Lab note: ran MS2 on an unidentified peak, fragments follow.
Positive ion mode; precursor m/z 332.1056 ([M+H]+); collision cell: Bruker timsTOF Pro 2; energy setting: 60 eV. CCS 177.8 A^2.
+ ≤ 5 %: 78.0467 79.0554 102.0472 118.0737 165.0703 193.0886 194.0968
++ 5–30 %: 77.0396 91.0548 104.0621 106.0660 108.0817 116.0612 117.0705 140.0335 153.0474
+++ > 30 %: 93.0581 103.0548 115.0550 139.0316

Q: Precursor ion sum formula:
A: C18H19ClNO3+
Q: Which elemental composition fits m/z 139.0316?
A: C8H8Cl+
Q: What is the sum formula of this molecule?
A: C18H18ClNO3
Q: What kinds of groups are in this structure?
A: carboxylic acid, amide, benzene ring, aryl chloride
Q: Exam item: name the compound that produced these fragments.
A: 3-[3-(3-chloro-4-methylphenyl)propanamido]-4-methylbenzoic acid
Q: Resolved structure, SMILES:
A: Cc1ccc(CCC(=O)Nc2cc(C(=O)O)ccc2C)cc1Cl
